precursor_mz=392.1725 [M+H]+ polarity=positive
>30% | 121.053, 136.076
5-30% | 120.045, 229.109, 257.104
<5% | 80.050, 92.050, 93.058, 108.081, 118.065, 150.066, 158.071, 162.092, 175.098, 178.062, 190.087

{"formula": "C21H21N5O3", "fragments": "229.109 C12H13N4O+, 136.076 C8H10NO+, 120.045 C7H6NO+", "rdbe": "14", "smiles": "COc1ccccc1N1CC(C(=O)Nc2cnn(Cc3ccncc3)c2)CC1=O", "instrument": "Bruker timsTOF Pro 2", "collision_energy": "40 eV", "ccs": "185.4"}
